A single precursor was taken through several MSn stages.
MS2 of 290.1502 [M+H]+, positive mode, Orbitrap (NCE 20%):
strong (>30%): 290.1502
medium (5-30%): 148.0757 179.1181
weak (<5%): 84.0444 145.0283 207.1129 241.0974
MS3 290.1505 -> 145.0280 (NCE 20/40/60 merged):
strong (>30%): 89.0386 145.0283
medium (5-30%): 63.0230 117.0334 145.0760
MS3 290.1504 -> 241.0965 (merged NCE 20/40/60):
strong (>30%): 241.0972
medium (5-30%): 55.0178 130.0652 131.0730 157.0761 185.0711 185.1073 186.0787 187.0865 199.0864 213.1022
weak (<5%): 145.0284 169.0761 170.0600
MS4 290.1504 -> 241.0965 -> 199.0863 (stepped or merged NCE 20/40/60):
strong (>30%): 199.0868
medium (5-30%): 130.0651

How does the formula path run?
C15H20N3O3+ -(CH7NO)-> C14H13N2O2+ -(C2H2O)-> C12H11N2O+
Deduce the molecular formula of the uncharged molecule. C15H19N3O3. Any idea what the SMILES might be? CN(C(=O)C1CCC(=O)N1)C1CCOC1c1cccnc1.
